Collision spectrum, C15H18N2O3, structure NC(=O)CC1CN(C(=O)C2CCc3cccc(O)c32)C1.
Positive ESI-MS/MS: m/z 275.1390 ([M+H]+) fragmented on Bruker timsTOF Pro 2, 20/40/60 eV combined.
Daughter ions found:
m/z:
133.066 275.140 105.071 115.088 116.071 98.061 77.039 103.055
rel. int.:
100 37 34 18 14 13 7 7
CCS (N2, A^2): 163.0
